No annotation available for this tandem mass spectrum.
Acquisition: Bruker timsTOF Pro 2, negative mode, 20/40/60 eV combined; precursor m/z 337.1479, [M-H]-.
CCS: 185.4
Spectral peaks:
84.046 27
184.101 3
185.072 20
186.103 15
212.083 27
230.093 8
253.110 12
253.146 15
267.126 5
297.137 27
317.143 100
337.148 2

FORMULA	C16H20F2N4O2
SMILES	Cc1ccc(-n2cc(NC(=O)N(CCO)CC(F)F)cn2)c(C)c1
